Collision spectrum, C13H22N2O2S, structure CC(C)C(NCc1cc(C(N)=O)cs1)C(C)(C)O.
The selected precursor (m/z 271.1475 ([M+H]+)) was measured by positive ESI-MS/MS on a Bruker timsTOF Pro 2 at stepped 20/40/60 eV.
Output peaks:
mz_array = np.array([85.0115, 94.9959, 97.0114, 112.0222, 113.0063, 114.1285, 140.0173, 253.1376, 271.1485])
intensity_array = np.array([79, 32, 39, 20, 379, 28, 999, 105, 22])
label = ["C4H5S+", "C5H3S+", "C5H5S+", "C5H6NS+", "C5H5OS+", "C7H16N+", "C6H6NOS+", "C13H21N2OS+", "C13H23N2O2S+"]
CCS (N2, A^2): 167.5
